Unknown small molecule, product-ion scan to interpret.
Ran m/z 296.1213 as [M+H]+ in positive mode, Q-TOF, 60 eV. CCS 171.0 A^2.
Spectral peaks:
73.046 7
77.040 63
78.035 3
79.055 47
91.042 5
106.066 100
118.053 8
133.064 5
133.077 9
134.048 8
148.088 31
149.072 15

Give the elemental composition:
C14H15F2N3O2
Assigned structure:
CCc1ccnc(-c2noc(C3CC(OC(F)F)C3)n2)c1
